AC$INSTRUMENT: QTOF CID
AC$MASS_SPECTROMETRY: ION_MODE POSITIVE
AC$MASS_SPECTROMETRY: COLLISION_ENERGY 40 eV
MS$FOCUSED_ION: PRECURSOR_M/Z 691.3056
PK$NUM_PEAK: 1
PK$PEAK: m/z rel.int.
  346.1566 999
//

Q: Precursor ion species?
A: [2M+H]+
Q: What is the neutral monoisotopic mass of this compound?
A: 345.1489
Q: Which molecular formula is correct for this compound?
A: C18H20FN3O3
Q: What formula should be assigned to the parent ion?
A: C36H41F2N6O6+
Q: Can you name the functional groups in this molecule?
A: amide, phenol, benzene ring, aryl fluoride
Q: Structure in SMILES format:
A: Cn1nc2c(cc1=O)CN(C(=O)CCCc1ccc(O)c(F)c1)CC2
